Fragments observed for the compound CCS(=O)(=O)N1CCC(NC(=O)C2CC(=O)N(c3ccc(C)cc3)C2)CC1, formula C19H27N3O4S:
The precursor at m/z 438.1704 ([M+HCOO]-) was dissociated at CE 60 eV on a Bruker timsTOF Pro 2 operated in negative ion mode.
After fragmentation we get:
strong (>30%): 93.002 [C2H5O2S-] 98.025 [C4H4NO2-] 153.103 [C8H13N2O-] 273.090
medium (5-30%): 63.962 [O2S-] 124.077 [C7H10NO-] 181.097 [C9H13N2O2-] 246.103
weak (<5%): 92.999 [C5HO2-] 124.081 138.058 [C4H12NO2S-]
